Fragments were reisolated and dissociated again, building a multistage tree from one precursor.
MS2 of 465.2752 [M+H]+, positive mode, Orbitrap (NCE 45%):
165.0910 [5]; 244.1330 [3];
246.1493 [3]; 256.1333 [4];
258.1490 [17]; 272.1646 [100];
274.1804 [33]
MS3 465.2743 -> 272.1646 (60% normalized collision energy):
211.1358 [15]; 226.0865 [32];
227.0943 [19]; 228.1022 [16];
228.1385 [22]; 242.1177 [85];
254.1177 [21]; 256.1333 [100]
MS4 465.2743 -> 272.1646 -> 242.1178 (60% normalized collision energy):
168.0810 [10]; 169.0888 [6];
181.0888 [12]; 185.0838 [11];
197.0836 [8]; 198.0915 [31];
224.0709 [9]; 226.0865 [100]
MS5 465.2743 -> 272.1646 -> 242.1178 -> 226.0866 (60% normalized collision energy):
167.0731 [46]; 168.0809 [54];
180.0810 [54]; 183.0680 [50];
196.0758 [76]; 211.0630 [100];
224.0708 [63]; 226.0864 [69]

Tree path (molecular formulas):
C28H37N2O4+ -(C11H15NO2)-> C17H22NO2+ -(C2H6)-> C15H16NO2+ -(CH4)-> C14H12NO2+
FORMULA: C28H36N2O4
CLASS: Emetine alkaloids
NP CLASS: Alkaloids / Tyrosine alkaloids
NAME: Psychotrine
SMILES: CCC1CN2CCc3cc(OC)c(OC)cc3C2CC1CC1=NCCc2cc(O)c(OC)cc21
REPORTED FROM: Alangium salviifolium, Alangium lamarckii and others
